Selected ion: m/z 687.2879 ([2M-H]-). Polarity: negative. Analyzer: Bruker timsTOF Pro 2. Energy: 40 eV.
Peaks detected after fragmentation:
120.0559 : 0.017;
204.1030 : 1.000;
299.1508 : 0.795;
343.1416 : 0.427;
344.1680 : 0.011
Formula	C17H20N4O4
Smiles	n1nc2n(c1C)CC(C(=O)O)N(C(=O)c1cccc(OCCC)c1)C2
Name	3-methyl-7-(3-propoxybenzoyl)-5H,6H,7H,8H-[1,2,4]triazolo[4,3-a]pyrazine-6-carboxylic acid
